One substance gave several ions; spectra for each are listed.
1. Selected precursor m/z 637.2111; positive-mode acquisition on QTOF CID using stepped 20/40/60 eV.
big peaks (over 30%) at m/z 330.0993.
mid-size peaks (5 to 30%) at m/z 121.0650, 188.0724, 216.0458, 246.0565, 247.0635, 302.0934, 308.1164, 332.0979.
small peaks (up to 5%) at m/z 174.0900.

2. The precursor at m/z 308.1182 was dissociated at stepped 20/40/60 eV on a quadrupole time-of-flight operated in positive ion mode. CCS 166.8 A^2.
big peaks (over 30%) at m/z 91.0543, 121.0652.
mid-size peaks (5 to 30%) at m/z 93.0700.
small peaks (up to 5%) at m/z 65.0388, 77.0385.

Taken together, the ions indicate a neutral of 307.1109 from 637.2111 as [2M+Na]+; 307.1109 from 308.1182 as [M+H]+.
{"formula": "C13H17N5O2S", "fragments": "from the [M+H]+ precursor, 121.0652 C8H9O+, 93.0700 C7H9+, 91.0543 C7H7+, 65.0388 C5H5+", "smiles": "n1nc(SCC(=O)N(C)Cc2ccccc2OC)n(C)n1"}
